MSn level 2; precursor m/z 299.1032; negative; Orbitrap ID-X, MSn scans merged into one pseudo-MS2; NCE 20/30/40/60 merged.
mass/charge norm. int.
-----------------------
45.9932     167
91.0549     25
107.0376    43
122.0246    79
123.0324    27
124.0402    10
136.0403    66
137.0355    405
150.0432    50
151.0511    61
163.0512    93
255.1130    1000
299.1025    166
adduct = [M-H]-
neutral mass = 300.1110
candidate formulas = C13H20ClF3O2 (+0.3 ppm), C8H20N4O6S (+0.4 ppm), C16H16N2O4 (-1.8 ppm), C11H16F4N2O3 (+2.6 ppm); 21 CHNOPSFCl formulas within 5 ppm
formula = C16H16N2O4
precursor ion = C16H15N2O4-
fragments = 255.1130 C15H15N2O2-; 163.0512 C8H7N2O2-; 151.0511 C7H7N2O2-; 150.0432 C7H6N2O2-; 137.0355 C6H5N2O2-; 136.0403 C7H6NO2-; 122.0246 C6H4NO2-; 45.9932 NO2-
groups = carboxylic acid, aniline nitrogen, nitro, benzene ring
smiles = O=C(O)c1cc([N+](=O)[O-])ccc1NCCCc1ccccc1
name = NPPB
